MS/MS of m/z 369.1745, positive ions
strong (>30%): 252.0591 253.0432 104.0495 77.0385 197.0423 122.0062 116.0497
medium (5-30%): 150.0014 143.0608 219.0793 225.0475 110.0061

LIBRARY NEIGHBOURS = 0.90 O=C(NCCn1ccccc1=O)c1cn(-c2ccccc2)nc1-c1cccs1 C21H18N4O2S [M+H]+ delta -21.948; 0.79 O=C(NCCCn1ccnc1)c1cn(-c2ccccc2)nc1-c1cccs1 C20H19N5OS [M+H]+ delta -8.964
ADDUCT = [M+H]+
NEUTRAL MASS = 368.1671
FORMULA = C20H24N4OS
SMILES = CCN(CC)CCNC(=O)c1cn(-c2ccccc2)nc1-c1cccs1
INSTRUMENT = Bruker timsTOF Pro 2
COLLISION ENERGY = 60 eV
CCS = 195.6
